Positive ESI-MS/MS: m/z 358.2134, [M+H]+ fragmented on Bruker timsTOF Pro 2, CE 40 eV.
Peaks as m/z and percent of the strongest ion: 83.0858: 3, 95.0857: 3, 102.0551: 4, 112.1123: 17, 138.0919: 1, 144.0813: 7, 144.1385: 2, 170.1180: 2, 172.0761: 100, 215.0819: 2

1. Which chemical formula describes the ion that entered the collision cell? C20H28N3O3+
2. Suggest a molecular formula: C20H27N3O3
3. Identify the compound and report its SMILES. COC1(C)CCCN(C(=O)NCc2cc3ccccc3n(C)c2=O)CC1
